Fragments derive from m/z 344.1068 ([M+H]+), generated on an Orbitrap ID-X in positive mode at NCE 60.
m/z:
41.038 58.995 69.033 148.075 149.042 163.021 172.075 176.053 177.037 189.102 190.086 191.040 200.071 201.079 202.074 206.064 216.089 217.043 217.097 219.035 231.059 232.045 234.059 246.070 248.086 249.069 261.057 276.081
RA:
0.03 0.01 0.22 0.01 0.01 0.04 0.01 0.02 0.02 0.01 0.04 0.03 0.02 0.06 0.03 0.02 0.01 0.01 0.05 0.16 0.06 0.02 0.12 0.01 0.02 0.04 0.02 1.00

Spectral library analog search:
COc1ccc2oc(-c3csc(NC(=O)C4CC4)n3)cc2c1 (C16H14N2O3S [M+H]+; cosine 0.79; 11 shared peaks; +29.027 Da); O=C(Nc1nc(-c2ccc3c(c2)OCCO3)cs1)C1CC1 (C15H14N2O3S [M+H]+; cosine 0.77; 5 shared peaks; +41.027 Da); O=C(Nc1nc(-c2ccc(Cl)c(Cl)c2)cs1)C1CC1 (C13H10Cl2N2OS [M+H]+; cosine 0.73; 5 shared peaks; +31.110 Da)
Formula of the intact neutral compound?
C17H17N3O3S
What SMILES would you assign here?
Cc1sc(NC(=O)C2CC2)nc1-c1ccc2c(c1)N(C)C(=O)CO2
